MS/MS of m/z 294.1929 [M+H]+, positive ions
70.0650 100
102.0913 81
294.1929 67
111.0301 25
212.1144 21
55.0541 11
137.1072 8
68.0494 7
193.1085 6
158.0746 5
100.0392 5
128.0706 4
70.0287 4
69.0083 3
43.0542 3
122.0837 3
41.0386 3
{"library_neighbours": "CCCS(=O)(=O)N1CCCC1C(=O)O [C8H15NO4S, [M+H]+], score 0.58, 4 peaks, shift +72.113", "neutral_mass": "293.1852", "formula": "C14H23N5O2", "groups": "methoxy; urea; pyrrolidine", "smiles": "c1(NC(=O)N2CCC(OC)C2)ncn(C2CCCCC2)n1", "instrument": "Orbitrap ID-X, MSn scans merged into one pseudo-MS2", "collision_energy": "stepped or merged NCE 20/30/40/60"}
